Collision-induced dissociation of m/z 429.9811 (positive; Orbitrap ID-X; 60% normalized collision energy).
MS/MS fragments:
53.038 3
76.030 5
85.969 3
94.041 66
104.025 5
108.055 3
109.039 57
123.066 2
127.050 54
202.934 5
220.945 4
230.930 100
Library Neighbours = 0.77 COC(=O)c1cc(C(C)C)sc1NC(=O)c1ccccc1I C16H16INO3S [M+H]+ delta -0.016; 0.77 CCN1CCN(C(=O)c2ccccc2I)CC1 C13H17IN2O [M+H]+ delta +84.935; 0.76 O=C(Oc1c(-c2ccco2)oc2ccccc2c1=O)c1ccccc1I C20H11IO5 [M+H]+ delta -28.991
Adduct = [M+H]+
Formula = C13H12IN5O2S
Smiles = Cc1cc(C(=O)NNC(=S)NC(=O)c2ccccc2I)n[nH]1
Name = 2-iodo-N-({2-[(3-methyl-1H-pyrazol-5-yl)carbonyl]hydrazino}carbothioyl)benzamide
